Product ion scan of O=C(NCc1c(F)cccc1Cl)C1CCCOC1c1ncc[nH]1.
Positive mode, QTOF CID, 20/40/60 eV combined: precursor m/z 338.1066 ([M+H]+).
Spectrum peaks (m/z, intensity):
mass/charge rel_int (%)  annotation
-----------------------------------
    81.0458           5
   107.0612          12
   108.0690           6
   111.0450           8     C6H7O2+
   119.0612           5
   133.0770          13
   135.0925          11
   143.0067          23    C7H5ClF+
   153.1031          33
   161.0718           7
   179.0822          67  C9H11N2O2+
   338.1072         100 C16H18ClFN3O2+
